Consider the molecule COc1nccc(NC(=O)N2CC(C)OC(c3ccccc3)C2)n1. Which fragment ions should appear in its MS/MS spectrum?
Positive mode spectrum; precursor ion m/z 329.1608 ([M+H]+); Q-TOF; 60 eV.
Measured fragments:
BEGIN PEAKS
77.040/29 <C6H5+>
79.056/9 <C6H7+>
81.046/11 <C4H5N2+>
84.046/6 <C4H6NO+>
91.055/15 <C7H7+>
95.025/6 <C4H3N2O+>
103.055/100 <C8H7+>
108.056/68 <C5H6N3+>
109.040/41 <C5H5N2O+>
127.051/6 <C5H7N2O2+>
128.059/6 <C5H8N2O2+>
152.046/34 <C6H6N3O2+>
END PEAKS
